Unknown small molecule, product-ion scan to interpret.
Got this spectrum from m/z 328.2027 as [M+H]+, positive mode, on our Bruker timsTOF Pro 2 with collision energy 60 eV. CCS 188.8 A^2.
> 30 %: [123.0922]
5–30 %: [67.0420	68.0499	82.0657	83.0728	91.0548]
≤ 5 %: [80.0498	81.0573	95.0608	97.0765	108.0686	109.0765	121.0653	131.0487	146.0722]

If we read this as [M+H]+, the neutral should be 328.2027 - 1.0073 = 327.1954 Da.
Within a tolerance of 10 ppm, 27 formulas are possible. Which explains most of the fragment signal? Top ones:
C12H25N9S +0.2 ppm, 100%
C19H25N3O2 +2.3 ppm, 100%
C12H22FN9O +7.0 ppm, 100%
C14H23F2N7 -8.8 ppm, 100%
C17H24F3N3 +9.8 ppm, 100%
Tied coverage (C19H25N3O2 / C12H25N9S). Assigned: C19H25N3O2 | +2.3 ppm | RDBE 9
Fragment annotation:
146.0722 C8H8N3+, loss of C11H18O2
123.0922 C7H11N2+, loss of C12H15NO2
91.0548 C7H7+, loss of C12H19N3O2; benzyl/tropylium
83.0728 C5H9N+, loss of C14H17N2O2
82.0657 C5H8N+, loss of C14H18N2O2
68.0499 C4H6N+, loss of C15H20N2O2
67.0420 C4H5N+, loss of C15H21N2O2
Portions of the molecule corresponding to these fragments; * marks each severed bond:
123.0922 *C(C)c1c(C)n[nH]c1C
68.0499 *C1CCN(*)C1
67.0420 *C1CCN(*)C1
Record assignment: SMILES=COc1ccccc1C1CCN(C(=O)C(C)c2c(C)n[nH]c2C)C1; formula=C19H25N3O2
